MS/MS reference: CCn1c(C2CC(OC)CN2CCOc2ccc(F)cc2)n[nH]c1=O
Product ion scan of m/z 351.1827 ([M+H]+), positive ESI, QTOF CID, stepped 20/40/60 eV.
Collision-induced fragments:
{238.125:1000 = C13H17FNO2+ / 206.099:263 = C12H13FNO+ / 94.066:139 / 351.183:94 = C17H24FN4O3+ / 96.082:37 = C6H10N+}
CCS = 183.3
